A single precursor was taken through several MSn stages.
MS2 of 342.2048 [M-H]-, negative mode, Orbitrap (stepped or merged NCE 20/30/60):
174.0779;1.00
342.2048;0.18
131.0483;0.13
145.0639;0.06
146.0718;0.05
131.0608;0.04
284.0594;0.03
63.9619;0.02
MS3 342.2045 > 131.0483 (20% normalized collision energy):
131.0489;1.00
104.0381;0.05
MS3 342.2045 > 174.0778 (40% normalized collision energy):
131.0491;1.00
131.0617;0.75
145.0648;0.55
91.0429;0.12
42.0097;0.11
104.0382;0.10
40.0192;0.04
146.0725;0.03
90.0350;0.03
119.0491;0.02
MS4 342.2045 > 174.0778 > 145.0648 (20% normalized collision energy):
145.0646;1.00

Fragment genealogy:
C17H24N7O- -(C9H16N2O)-> C8H8N5- -(HN2)-> C8H7N3-
1. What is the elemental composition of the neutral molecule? C17H25N7O
2. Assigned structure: Cc1nnnn1-c1cccc(NC(=O)NCCN2CCC(C)CC2)c1
